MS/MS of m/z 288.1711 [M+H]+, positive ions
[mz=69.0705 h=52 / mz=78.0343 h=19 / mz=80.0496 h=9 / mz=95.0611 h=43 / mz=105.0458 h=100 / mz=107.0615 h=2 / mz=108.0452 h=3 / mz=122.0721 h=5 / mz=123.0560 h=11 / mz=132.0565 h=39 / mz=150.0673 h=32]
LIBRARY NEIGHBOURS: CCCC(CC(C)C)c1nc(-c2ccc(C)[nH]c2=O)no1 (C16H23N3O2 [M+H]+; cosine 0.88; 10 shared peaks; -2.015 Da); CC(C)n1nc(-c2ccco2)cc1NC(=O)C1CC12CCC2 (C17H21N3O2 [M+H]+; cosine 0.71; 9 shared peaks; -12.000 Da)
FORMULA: C16H21N3O2
PRECURSOR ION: C16H22N3O2+
GROUPS: pyridine
SMILES: Cc1ccc(-c2noc(C3CCC(C)(C)CC3)n2)c(=O)[nH]1
INSTRUMENT: Bruker timsTOF Pro 2
COLLISION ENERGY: 60 eV
CCS: 172.7
